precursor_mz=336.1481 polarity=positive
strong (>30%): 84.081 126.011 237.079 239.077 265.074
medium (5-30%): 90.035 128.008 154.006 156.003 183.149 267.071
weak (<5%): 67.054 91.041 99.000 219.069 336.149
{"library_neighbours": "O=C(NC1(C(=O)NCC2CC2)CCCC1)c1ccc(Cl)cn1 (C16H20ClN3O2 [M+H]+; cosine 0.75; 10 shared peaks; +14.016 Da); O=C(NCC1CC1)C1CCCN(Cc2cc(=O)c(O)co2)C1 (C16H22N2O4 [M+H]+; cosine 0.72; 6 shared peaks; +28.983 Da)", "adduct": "[M+H]+", "neutral_mass": "335.1401", "candidate_formulas": "C14H25NO6S (+1.7 ppm), C17H22ClN3O2 (+2.3 ppm), C12H22ClF4N3O (+6.2 ppm), C10H16F3N9O (-6.5 ppm), C12H20ClF2N7 (-8.5 ppm); 49 CHNOPSFCl formulas within 10 ppm", "formula": "C17H22ClN3O2", "fragments": "265.074 C13H14ClN2O2+; 237.079 C12H14ClN2O+; 183.149 C10H19N2O+; 154.006 C7H5ClNO+; 126.011 C6H5ClN+; 90.035 C6H4N+; 84.081 C5H10N+; 67.054 C5H7+", "smiles": "O=C(Cc1ccc(Cl)cn1)NC1(C(=O)NCC2CC2)CCCC1", "instrument": "Bruker timsTOF Pro 2", "collision_energy": "20/40/60 eV combined", "ccs": "181.2"}
